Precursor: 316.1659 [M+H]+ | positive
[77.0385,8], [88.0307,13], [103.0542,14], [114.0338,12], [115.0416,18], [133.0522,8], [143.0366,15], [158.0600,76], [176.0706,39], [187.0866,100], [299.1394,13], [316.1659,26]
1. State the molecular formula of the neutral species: C17H21N3O3
2. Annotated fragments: 187.0866 C11H11N2O+; 158.0600 C10H8NO+; 115.0416 C8H5N+
3. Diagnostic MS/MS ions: 77.0385 = phenyl
4. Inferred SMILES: COc1ccc2ccc(NCC3(C(N)=O)CCOCC3)nc2c1
5. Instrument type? Orbitrap ID-X, MSn scans merged into one pseudo-MS2
6. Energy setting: NCE 20/30/40/60 merged
